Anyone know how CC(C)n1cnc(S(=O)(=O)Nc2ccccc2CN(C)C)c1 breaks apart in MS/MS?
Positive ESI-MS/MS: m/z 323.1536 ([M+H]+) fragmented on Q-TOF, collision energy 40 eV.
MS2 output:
106.066	79	C7H8N+
118.066	513	C8H8N+
128.050	56
135.092	46	C8H11N2+
143.061	39
145.077	958
155.061	73
170.072	47
171.079	37
172.088	999
214.135	94
236.050	110	C10H10N3O2S+
278.097	48	C13H16N3O2S+
